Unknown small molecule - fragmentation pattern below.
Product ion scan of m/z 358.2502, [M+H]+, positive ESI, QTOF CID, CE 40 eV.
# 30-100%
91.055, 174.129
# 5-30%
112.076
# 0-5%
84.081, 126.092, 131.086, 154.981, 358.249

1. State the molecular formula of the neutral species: C21H31N3O2
2. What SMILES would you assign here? CC(=O)N1CCCC(C(=O)N(C)C2CCCN(Cc3ccccc3)C2)C1
